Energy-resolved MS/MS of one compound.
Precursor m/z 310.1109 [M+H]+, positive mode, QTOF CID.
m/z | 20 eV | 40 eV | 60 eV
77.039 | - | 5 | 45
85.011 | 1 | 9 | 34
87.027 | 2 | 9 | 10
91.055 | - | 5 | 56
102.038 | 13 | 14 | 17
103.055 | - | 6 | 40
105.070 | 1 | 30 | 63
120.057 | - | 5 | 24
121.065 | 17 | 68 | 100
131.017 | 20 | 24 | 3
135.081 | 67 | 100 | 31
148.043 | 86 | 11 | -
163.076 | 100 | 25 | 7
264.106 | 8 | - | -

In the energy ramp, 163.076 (C10H11O2+) starts as the base peak and 121.065 (C8H9O+) ends as it.
Q: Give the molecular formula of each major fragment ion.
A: 163.076 C10H11O2+; 148.043 C5H10NO2S+; 135.081 C9H11O+; 131.017 C5H7O2S+; 121.065 C8H9O+; 120.057 C8H8O+; 105.070 C8H9+; 103.055 C8H7+
Q: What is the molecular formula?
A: C15H19NO4S
Q: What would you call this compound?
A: 3-[3-(3-methoxyphenyl)propanamido]thiolane-3-carboxylic acid
Q: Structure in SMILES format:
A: COc1cccc(CCC(=O)NC2(C(=O)O)CCSC2)c1
